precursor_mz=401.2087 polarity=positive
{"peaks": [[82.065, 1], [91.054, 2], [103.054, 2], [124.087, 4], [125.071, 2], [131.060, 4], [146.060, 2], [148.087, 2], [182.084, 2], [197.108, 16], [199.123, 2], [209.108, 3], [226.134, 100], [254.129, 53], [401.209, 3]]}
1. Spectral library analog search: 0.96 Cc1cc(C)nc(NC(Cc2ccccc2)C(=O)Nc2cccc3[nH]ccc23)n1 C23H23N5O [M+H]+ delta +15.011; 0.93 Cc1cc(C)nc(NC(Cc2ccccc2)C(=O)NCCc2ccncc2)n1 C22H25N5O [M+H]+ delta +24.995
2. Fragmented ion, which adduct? [M+H]+
3. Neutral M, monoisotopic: 400.2012
4. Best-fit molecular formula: C23H24N6O
5. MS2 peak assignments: 254.129 C15H16N3O+; 226.134 C14H16N3+; 197.108 C13H13N2+; 131.060 C8H7N2+; 124.087 C6H10N3+
6. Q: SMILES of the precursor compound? Cc1cc(C)nc(NC(Cc2ccccc2)C(=O)NCc2nc3ccccc3[nH]2)n1
7. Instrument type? Orbitrap ID-X
8. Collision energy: stepped or merged NCE 20/30/60
